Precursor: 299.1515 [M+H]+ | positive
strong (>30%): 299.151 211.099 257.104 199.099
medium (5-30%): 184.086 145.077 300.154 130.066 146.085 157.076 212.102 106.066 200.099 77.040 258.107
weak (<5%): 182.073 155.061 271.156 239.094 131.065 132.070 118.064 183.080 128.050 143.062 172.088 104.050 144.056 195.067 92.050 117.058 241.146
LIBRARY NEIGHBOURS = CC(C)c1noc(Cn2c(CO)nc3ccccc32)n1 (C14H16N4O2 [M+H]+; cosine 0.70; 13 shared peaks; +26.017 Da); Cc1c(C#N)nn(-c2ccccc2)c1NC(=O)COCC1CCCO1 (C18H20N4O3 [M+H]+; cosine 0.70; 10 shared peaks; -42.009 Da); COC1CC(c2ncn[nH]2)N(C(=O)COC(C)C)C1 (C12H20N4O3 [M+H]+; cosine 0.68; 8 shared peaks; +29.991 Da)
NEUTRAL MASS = 298.1430
FORMULA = C16H18N4O2
NEUTRAL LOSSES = C3H6 (propene) to 257.104
DIAGNOSTIC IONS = 77.040 = phenyl
GROUPS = amide; nitrile; benzene ring; pyrazole
SMILES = Cc1c(C#N)nn(-c2ccccc2)c1NC(=O)COC(C)C
NAME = N-(3-cyano-4-methyl-1-phenyl-1H-pyrazol-5-yl)-2-(propan-2-yloxy)acetamide
INSTRUMENT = Bruker timsTOF Pro 2
COLLISION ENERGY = 20/40/60 eV combined
CCS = 172.9
